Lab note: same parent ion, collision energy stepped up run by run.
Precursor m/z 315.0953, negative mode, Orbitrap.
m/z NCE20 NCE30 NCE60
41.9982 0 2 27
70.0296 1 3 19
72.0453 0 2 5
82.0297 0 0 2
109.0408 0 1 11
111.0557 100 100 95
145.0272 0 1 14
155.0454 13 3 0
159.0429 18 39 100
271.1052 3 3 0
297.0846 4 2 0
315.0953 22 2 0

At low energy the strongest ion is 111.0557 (C5H7N2O-), but at high energy 159.0429 (C8H6F3-) outgrows it.
1. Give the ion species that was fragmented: [M-H]-
2. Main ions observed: 159.0429 C8H6F3-; 155.0454 C6H7N2O3-; 145.0272 C7H4F3-; 111.0557 C5H7N2O-; 109.0408 C5H5N2O-; 70.0296 C3H4NO-; 41.9982 CNO-
3. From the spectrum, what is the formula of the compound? C14H15F3N2O3
4. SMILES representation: O=C(O)CC1C(=O)NCCN1Cc1cccc(C(F)(F)F)c1
